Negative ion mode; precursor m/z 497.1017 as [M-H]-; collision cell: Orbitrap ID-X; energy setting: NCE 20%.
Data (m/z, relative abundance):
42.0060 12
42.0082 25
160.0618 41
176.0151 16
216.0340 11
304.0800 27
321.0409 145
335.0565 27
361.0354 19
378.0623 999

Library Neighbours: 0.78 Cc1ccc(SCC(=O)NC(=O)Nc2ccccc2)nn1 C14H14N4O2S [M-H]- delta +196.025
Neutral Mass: 498.1086
Formula: C23H17F3N6O2S
Groups: amide, imide, urea, thioether, benzene ring, pyridine, trifluoromethyl
Smiles: O=C(CSc1nnc(-c2ccncc2)n1-c1cccc(C(F)(F)F)c1)NC(=O)Nc1ccccc1
Name: N-phenyl-N'-[({5-(4-pyridinyl)-4-[3-(trifluoromethyl)phenyl]-4H-1,2,4-triazol-3-yl}sulfanyl)acetyl]urea
